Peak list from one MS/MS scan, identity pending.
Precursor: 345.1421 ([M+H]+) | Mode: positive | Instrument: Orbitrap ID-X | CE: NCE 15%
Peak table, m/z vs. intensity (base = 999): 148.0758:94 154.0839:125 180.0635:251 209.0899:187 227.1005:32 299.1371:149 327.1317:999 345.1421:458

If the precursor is [M+H]+, then M = 345.1421 - 1.0073 = 344.1348 Da.
Formula: C16H19F3N2O3, +0.1 ppm, RDBE 7 (one of 37 candidates at 5 ppm).
Reading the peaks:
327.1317 C16H18F3N2O2+, loss of water (H2O)
299.1371 C15H18F3N2O+, loss of formic acid (or H2O + CO) (CH2O2)
209.0899 C8H12F3N2O+, loss of C8H8O2
180.0635 C7H9F3NO+, loss of C9H11NO2
154.0839 C6H11F3N+, loss of C10H9NO3
Identified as c1cccc(C(CNC(=O)N2CCC(C(F)(F)F)CC2)C(=O)O)c1 (molecular formula C16H19F3N2O3).
